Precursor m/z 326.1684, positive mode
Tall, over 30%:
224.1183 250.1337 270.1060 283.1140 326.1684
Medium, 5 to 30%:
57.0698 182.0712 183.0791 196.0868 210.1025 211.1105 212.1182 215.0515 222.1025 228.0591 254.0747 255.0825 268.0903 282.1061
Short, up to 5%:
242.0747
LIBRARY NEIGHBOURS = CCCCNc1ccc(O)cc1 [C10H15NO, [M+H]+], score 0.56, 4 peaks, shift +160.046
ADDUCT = [M+H]+
NEUTRAL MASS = 325.1613
FORMULA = C19H23N3S
FRAGMENTS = 283.1140 C16H17N3S+, 282.1061 C16H16N3S+, 270.1060 C15H16N3S+, 268.0903 C15H14N3S+, 228.0591 C12H10N3S+
NEUTRAL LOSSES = C4H8 (butene) to 270.1060
DIAGNOSTIC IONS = 57.0698 = butyl cation
SMILES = CCCCc1ccc(-c2c(C#N)c(N)nc3c2CCCCC3)s1
INSTRUMENT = Orbitrap ID-X
COLLISION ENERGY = NCE 60%
